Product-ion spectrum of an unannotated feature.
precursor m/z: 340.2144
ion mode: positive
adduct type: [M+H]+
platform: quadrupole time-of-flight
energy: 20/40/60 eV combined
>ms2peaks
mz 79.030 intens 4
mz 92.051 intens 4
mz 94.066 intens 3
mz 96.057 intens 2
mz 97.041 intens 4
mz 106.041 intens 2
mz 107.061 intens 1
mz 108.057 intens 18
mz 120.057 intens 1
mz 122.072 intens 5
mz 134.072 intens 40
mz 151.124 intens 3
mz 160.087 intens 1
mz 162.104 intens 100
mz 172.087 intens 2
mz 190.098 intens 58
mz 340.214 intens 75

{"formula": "C19H25N5O", "smiles": "CC(C)N(Cc1cccnc1)C(=O)C1CCCN(c2ncccn2)C1"}
